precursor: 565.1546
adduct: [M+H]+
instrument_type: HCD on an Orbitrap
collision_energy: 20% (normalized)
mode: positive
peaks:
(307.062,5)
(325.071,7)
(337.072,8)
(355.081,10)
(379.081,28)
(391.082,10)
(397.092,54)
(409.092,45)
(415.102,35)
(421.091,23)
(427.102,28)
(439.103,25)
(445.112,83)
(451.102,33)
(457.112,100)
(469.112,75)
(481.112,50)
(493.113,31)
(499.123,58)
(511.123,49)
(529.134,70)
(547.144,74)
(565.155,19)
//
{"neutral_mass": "564.1479", "precursor_ion": "C26H29O14+", "fragments": "547.144 C26H27O13+, 529.134 C26H25O12+, 469.112 C24H21O10+, 457.112 C23H21O10+, 445.112 C22H21O10+", "neutral_losses": "H2O (water) to 547.144; H4O2 (two waters) to 529.134", "formula": "C26H28O14", "rdbe": "13", "class": "Flavonoid glycosides", "np_class": "Shikimates and Phenylpropanoids; Flavonoids; Flavones", "groups": "phenol; alcohol; benzene ring", "smiles": "O=c1cc(-c2ccc(O)cc2)oc2c(C3OCC(O)C(O)C3O)c(O)c(C3OC(CO)C(O)C(O)C3O)c(O)c12", "name": "Vicenin 3", "reported_from": "Passiflora incarnata, Vitex polygama, among others"}
